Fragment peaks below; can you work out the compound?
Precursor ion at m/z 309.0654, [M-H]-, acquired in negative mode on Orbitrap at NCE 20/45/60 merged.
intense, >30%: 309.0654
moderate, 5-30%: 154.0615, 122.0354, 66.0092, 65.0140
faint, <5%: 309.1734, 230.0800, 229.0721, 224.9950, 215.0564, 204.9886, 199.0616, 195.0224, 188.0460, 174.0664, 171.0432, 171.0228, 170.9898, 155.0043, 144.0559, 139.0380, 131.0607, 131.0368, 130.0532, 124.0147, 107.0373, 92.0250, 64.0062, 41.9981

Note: [M-H]- assumed; M = 309.0654 + 1.0073 = 310.0727 Da.
35 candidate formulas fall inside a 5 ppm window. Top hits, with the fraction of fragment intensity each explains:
C12H14N4O4S -2.9 ppm, 97%
C10H8F2N8O2 -3.7 ppm, 88%
C12H11FN4O5 +4.3 ppm, 92%
C10H13F3N4O2S +5.0 ppm, 81%
C12H14N4O4S (-2.9 ppm, RDBE 8) gives the best fit to the product ions.
Fragment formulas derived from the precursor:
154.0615 C6H8N3O2-, loss of C6H5NO2S
139.0380 C5H5N3O2-, loss of C7H8NO2S
122.0354 C5H4N3O-, loss of C7H9NO3S
92.0250 C4H2N3-, loss of C8H11NO4S
Assign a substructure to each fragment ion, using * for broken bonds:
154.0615 *Nc1cc(OC)nc(OC)n1
Compound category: Benzenoids > Benzene and substituted derivatives > Benzenesulfonamides
Name: sulfadimethoxine; Formula: C12H14N4O4S; SMILES: COc1cc(NS(=O)(=O)c2ccc(N)cc2)nc(OC)n1
